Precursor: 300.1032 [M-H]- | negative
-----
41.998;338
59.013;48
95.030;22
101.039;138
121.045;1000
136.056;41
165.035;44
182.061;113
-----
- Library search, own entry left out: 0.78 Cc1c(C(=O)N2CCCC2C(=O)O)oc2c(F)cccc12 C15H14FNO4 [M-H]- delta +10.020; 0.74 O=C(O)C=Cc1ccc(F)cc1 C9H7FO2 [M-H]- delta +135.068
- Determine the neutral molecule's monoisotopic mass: 301.1114
- Formula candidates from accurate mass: C11H17FN5O2P (+0.3 ppm), C17H16FNO3 (-3.1 ppm), C11H24ClNO4S (-3.3 ppm); 22 CHNOPSFCl formulas within 5 ppm
- Formula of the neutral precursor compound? C17H16FNO3
- What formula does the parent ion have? C17H15FNO3-
- Structure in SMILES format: O=C(O)CC(NC(=O)Cc1ccccc1)c1cccc(F)c1
- MS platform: Orbitrap ID-X
- CE: 60% (normalized)
